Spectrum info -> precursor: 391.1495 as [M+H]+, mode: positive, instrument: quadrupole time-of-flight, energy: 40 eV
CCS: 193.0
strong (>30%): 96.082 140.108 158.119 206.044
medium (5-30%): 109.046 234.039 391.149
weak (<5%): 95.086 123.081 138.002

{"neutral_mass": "390.1413", "formula": "C20H23FN2O3S", "smiles": "O=C(O)CCC1CCCN(C(=O)Cc2csc(Cc3ccc(F)cc3)n2)C1"}
